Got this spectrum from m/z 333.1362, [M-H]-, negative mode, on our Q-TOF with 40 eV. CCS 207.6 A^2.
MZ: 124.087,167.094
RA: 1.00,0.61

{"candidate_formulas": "C16H19FN4O3 (-1.9 ppm), C15H26O6S (-4.6 ppm), C14H24FN2O4P (-6.9 ppm), C11H25ClF2N4OS (+8.7 ppm), C8H24ClFN8OS (-9.5 ppm); 56 CHNOPSFCl formulas within 10 ppm", "formula": "C16H19FN4O3", "smiles": "CC(C)(C)n1cnc(C(=O)NCC(C(=O)O)c2ccc(F)cc2)n1"}
